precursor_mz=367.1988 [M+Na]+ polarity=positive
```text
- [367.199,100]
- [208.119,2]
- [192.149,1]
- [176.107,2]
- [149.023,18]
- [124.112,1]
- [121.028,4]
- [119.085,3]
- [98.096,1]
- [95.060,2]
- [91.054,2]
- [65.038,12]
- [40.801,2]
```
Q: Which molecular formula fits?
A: C20H28N2O3
Q: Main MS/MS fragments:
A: 121.028 C7H5O2+, 119.085 C9H11+, 65.038 C5H5+
Q: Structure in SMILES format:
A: C(=O)(NC1CC1)c1ccc(OCC2CCCN(C(=O)CCC)C2)cc1
Q: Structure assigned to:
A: 4-[(1-BUTANOYLPIPERIDIN-3-YL)METHOXY]-N-CYCLOPROPYLBENZAMIDE
Q: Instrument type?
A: Orbitrap ID-X, MSn scans merged into one pseudo-MS2
Q: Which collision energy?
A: stepped or merged NCE 20/40/45/60
